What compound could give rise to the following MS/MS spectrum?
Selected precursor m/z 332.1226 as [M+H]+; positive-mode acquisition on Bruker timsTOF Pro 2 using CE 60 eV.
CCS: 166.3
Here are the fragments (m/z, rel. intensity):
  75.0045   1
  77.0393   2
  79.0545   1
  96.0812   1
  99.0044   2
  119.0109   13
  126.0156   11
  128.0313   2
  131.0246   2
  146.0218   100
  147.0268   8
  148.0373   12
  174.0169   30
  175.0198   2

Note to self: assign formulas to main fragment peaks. 174.0169 C7H3F3NO+; 148.0373 C6H5F3N+; 146.0218 C6H3F3N+
Which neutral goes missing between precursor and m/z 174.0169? C7H14N2O2
Empirical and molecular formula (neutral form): C14H16F3N3O3
Canonical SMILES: C(N)(=O)CC1(O)CCCN(C(=O)c2ccncc2C(F)(F)F)C1
